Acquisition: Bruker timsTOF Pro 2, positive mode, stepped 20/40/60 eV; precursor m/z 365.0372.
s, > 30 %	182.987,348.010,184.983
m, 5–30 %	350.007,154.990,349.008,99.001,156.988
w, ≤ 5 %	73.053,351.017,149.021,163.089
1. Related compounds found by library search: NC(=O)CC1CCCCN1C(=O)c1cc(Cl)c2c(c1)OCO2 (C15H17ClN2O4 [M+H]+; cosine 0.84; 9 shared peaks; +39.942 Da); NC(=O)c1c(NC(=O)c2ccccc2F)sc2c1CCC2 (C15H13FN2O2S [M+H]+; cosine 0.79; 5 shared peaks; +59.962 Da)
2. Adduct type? [M+H]+
3. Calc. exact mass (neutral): 364.0285
4. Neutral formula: C16H13ClN2O4S
5. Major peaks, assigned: 349.008 C15H10ClN2O4S+, 348.010 C16H11ClNO4S+, 154.990 C7H4ClO2+
6. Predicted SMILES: NC(=O)c1c(NC(=O)c2cc(Cl)c3c(c2)OCO3)sc2c1CCC2
